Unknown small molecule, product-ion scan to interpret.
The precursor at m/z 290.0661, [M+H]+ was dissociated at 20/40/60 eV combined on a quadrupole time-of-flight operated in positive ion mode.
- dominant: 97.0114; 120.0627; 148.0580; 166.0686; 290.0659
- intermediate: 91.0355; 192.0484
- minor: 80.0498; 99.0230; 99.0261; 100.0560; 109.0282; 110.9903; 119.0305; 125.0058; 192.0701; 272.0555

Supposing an [M+H]+ ion, M works out to 290.0661 - 1.0073 = 289.0588 Da.
Formula: C12H13F2NO3S, +1.4 ppm, RDBE 6 (one of 43 candidates at 10 ppm).
What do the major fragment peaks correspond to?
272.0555 C12H12F2NO2S+, loss of water (H2O)
166.0686 C9H12NS+, loss of C3H2F2O3
120.0627 C5H8F2N+, loss of C7H6O3S
100.0560 C5H7FN+, loss of C7H7FO3S
91.0355 C4H5F2+, loss of C8H9NO3S
The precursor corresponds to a C12H13F2NO3S species with structure O=C(O)C1CN(C(=O)Cc2cccs2)CC1C(F)F.
